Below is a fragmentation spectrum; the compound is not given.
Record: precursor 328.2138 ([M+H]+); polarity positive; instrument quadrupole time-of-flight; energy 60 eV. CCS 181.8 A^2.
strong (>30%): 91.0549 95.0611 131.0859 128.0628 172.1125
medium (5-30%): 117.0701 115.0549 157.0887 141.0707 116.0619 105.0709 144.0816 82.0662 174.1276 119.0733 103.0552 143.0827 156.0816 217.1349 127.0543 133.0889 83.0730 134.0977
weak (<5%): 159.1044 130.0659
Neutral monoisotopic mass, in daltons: 327.2059
Identify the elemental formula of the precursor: C18H26N5O+
Write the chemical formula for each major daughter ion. 172.1125 C12H14N+; 157.0887 C11H11N+; 131.0859 C10H11+; 128.0628 C10H8+; 117.0701 C9H9+; 115.0549 C9H7+; 95.0611 C5H7N2+; 91.0549 C7H7+
Label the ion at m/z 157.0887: C11H11N+
What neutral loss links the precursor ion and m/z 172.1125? C6H12N4O
Characteristic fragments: 91.0549 = benzyl/tropylium
State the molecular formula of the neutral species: C18H25N5O
Total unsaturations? 9
Structural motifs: tertiary amine, urea, benzene ring, pyrrolidine, pyrazole
SMILES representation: C1(c2ccccc2)CN(C)CC1CNC(=O)NCc1cc(C)n[nH]1
